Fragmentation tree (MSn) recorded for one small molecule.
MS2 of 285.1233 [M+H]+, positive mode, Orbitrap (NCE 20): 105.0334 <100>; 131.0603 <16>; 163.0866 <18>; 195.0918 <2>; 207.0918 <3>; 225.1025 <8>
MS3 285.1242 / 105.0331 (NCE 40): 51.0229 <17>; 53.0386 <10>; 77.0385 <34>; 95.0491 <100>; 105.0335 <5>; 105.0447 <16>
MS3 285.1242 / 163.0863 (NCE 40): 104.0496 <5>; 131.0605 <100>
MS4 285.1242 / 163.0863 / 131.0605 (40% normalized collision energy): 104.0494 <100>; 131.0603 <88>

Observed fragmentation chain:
C16H17N2O3+, minus C9H12N2O2 gives C7H5O+
C16H17N2O3+, minus C7H6O2 gives C9H11N2O+, minus CH4O gives C8H7N2+
FORMULA	C16H16N2O3
SMILES	COCC(=O)Nc1ccccc1NC(=O)c1ccccc1
